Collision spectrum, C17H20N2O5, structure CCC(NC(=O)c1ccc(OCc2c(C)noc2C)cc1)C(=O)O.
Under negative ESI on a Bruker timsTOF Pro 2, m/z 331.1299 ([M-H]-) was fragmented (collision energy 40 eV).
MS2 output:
tall, above 30% of base peak: 162.0552 / 120.0212 / 92.0267 / 176.0706 / 148.0401. medium, 5-30%: 178.0873 / 102.0555. short, below 5%: 128.0363 / 160.0535 / 177.0783 / 119.0513 / 158.0608 / 146.0262.
